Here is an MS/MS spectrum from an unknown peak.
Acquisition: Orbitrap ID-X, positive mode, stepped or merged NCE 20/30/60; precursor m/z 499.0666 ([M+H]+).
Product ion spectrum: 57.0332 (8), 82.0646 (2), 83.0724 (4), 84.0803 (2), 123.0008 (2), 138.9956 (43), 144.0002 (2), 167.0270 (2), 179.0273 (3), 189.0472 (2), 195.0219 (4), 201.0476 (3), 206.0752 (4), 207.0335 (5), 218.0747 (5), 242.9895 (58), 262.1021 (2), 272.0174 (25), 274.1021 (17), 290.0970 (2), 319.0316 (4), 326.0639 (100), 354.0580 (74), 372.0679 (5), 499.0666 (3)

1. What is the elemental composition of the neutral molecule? C20H20ClFN4O4S2
2. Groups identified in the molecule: amide; sulfonamide; benzene ring; piperidine; thiophene; aryl fluoride; aryl chloride
3. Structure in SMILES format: CCc1nc(-c2csc(S(=O)(=O)N3CCCC(C(=O)Nc4ccc(F)c(Cl)c4)C3)c2)no1
